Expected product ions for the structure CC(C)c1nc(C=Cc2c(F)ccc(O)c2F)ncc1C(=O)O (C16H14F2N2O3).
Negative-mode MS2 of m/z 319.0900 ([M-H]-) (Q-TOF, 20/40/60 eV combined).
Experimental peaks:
#1 109.0097:44
#2 160.0208:26
#3 173.0288:92
#4 180.0267:22
#5 186.0362:87
#6 227.0637:101
#7 233.0567:66
#8 235.0878:34
#9 247.0699:850
#10 255.0949:291
#11 275.1010:999
#12 319.0912:68
Ion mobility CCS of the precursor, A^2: 181.9
